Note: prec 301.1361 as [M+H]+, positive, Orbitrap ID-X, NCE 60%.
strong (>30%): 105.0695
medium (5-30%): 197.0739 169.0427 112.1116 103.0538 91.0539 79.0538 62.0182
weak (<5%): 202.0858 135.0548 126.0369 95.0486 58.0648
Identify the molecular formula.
C17H20N2OS
Output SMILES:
Cc1nc(-c2ccc(C(=O)NC3CCCCC3)cc2)cs1
